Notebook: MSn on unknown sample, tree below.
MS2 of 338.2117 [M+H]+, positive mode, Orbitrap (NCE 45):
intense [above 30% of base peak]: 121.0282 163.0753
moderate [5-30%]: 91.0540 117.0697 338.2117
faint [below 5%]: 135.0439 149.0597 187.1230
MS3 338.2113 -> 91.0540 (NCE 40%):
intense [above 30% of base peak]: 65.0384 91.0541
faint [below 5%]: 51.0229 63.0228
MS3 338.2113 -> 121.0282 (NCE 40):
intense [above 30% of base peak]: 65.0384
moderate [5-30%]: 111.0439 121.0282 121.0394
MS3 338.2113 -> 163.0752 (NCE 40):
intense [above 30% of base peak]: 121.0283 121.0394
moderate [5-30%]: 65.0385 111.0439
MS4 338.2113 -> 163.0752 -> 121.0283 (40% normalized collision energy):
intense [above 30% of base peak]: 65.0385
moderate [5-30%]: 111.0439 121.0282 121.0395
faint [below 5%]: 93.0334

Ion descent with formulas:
C22H28NO2+ -(C15H21NO2)-> C7H7+
C22H28NO2+ -(C15H23N)-> C7H5O2+
C22H28NO2+ -(C12H17N)-> C10H11O2+ -(C3H6)-> C7H5O2+
Formula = C22H27NO2
Smiles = CCCOc1ccc(C(=O)N2CCC(Cc3ccccc3)CC2)cc1
